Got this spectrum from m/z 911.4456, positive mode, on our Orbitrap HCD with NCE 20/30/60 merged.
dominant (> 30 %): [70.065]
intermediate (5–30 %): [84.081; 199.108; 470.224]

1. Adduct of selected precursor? [M+H]+
2. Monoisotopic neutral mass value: 910.4396
3. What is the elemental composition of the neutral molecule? C39H62N10O15
4. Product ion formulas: 470.224 C20H32N5O8+, 70.065 C4H8N+
5. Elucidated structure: C(C)(=O)NC(CCCCN)C(=O)N1CCCC1C(=O)NC(CO)C(=O)NC(CO)C(=O)N1CCCC1C(=O)N1CCCC1C(=O)NC(CCC(=O)O)C(=O)NC(CCC(N)=O)C(=O)O
